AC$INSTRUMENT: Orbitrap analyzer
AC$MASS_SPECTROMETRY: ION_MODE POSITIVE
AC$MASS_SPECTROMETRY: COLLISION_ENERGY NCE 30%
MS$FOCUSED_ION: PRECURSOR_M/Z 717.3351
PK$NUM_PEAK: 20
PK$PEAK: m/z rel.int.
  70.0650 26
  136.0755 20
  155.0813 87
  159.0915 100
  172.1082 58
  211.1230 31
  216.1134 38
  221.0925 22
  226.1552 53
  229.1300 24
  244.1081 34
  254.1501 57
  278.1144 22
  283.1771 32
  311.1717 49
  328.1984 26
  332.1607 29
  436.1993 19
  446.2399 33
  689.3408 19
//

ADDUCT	[M+H]+
FORMULA	C36H44N8O8
SMILES	CC(C)C1NC(=O)CNC(=O)C2CCCN2C(=O)C(Cc2c[nH]c3ccccc23)NC(=O)CNC(=O)C(Cc2ccc(O)cc2)NC(=O)CNC1=O
NAME	Cyclo(glycyltryptophylprolylglycylvalylglycyltyrosyl)
